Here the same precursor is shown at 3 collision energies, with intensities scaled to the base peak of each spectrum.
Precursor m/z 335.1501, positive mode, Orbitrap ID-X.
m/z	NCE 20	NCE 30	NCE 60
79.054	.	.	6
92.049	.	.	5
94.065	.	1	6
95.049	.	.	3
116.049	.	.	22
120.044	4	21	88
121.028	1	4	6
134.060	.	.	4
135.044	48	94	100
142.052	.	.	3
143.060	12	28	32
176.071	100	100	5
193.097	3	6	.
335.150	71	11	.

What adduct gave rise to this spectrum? [M+H]+. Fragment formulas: 176.071 C10H10NO2+, 143.060 C9H7N2+, 120.044 C7H6NO+, 116.049 C8H6N+. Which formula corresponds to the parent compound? C19H18N4O2. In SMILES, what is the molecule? CCC(=O)Nc1ccc(C(=O)NN=Cc2c[nH]c3ccccc23)cc1.
